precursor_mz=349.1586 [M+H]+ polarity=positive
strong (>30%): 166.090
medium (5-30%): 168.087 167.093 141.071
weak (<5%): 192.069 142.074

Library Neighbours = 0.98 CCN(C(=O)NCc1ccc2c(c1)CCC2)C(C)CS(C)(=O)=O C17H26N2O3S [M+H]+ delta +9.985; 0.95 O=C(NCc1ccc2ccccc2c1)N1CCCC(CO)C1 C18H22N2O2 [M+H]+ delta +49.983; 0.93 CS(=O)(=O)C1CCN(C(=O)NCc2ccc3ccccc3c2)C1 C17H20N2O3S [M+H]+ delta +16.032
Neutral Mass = 348.1508
Candidate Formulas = C18H24N2O3S (+1.6 ppm), C16H26FO5P (+3.3 ppm), C11H21FN8O2S (+6.0 ppm); 68 CHNOPSFCl formulas within 10 ppm
Formula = C18H24N2O3S
Rdbe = 8
Smiles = CCS(=O)(=O)CC(C)N(C)C(=O)NCc1cccc2ccccc12
Instrument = Bruker timsTOF Pro 2
Collision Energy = 20 eV
Ccs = 181.6
